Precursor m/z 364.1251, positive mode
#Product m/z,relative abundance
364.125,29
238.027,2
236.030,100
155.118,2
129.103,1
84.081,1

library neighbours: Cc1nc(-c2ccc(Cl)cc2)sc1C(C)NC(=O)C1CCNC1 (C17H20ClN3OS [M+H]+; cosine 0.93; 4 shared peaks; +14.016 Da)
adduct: [M+H]+
formula: C18H22ClN3OS
fragments: 236.030 C12H11ClNS+
rdbe: 9
smiles: Cc1nc(-c2ccc(Cl)cc2)sc1C(C)NC(=O)CNCC1CC1
instrument: Bruker timsTOF Pro 2
collision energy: 20 eV
ccs: 195.4
